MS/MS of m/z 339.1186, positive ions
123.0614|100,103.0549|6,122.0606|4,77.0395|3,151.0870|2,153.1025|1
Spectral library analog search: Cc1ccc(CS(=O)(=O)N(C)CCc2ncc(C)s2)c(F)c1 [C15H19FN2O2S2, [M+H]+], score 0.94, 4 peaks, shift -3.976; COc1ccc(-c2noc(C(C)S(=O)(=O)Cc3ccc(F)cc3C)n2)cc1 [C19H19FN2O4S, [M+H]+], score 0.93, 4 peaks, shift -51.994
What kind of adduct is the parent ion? [M+H]+
Which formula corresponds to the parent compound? C16H19FN2O3S
Ion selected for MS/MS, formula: C16H20FN2O3S+
Fragment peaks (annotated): 123.0614 C8H8F+; 122.0606 C7H8NO+
Sum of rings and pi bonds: 8
Write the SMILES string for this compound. c1cc(CN(C)S(=O)(=O)Cc2ccc(C)cc2F)nc(OC)c1
Which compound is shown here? 1-(2-fluoro-4-methylphenyl)-N-[(6-methoxypyridin-2-yl)methyl]-N-methylmethanesulfonamide
Which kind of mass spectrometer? Bruker timsTOF Pro 2
Collision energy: 40 eV
Collision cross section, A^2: 173.6
